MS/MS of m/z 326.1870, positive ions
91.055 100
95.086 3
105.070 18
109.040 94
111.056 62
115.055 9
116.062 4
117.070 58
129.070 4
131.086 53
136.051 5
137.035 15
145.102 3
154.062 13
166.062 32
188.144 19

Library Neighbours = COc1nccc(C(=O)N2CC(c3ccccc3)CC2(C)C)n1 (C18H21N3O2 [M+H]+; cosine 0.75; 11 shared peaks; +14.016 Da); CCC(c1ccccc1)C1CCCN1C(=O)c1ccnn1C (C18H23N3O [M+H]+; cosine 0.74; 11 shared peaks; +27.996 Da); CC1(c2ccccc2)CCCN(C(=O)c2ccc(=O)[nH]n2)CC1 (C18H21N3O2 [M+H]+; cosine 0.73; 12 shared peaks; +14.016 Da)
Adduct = [M+H]+
Candidate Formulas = C16H24FN3O3 (-1.4 ppm), C19H23N3O2 (+2.1 ppm), C11H27N5O4S (+4.1 ppm), C11H28ClN7S (-5.6 ppm), C13H28ClN3O4 (+8.9 ppm); 27 CHNOPSFCl formulas within 10 ppm
Formula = C19H23N3O2
Groups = amide; methoxy; benzene ring; piperidine; pyrimidine
Smiles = c1cccc(CCC2CCCCN2C(=O)c2ccnc(OC)n2)c1
Instrument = Bruker timsTOF Pro 2
Collision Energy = 40 eV
Ccs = 172.1
